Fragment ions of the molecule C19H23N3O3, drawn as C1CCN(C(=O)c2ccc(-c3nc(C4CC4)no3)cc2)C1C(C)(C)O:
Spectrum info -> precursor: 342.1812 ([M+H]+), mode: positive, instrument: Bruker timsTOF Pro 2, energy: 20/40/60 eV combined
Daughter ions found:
S above 30% of base peak: 104.026,213.067,324.171. M 5-30%: 132.022. W below 5%: 76.031,103.018,140.050.
